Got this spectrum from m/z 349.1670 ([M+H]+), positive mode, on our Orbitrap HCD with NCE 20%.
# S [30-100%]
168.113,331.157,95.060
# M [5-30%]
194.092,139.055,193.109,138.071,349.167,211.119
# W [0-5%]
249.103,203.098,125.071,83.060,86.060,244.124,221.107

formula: C17H21FN4O3
groups: alcohol, urea, benzene ring, morpholine, pyrazole, aryl fluoride
smiles: C1(c2cnn(C)c2)CN(C(=O)NCc2ccc(CO)c(F)c2)CCO1
